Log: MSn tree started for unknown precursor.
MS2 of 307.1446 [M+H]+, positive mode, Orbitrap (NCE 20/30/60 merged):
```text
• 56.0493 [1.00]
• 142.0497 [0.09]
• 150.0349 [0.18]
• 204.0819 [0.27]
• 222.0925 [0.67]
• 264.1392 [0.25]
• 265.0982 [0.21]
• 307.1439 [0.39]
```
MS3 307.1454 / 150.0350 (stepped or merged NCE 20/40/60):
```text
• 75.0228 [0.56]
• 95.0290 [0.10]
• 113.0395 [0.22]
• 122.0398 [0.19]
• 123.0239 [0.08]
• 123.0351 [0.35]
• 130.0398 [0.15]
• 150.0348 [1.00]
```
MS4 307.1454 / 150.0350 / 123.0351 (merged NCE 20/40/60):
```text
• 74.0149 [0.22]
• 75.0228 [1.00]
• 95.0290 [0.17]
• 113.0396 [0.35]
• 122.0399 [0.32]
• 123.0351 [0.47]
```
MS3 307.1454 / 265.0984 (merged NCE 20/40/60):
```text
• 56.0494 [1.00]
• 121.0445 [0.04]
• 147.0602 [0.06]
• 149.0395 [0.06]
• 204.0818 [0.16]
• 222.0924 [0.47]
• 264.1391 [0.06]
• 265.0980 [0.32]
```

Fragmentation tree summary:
C16H20FN2O3+, minus C8H15NO2 gives C8H5FNO+
C16H20FN2O3+, minus C3H6 gives C13H14FN2O3+
formula	C16H19FN2O3
smiles	N1C(=O)N(C)C(C)=C(C(=O)OC(C)C)C1c1ccccc1F
